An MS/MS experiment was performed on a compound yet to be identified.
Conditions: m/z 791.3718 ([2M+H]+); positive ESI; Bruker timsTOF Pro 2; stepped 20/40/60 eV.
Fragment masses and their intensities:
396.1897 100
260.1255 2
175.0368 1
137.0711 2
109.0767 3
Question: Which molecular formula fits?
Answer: C20H24F3N3O2
Question: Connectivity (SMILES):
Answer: Cc1n[nH]c(C)c1CC(=O)N1CCCC1(C)Cc1ccc(OC(F)(F)F)cc1
Question: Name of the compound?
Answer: 2-(3,5-dimethyl-1H-pyrazol-4-yl)-1-(2-methyl-2-{[4-(trifluoromethoxy)phenyl]methyl}pyrrolidin-1-yl)ethan-1-one
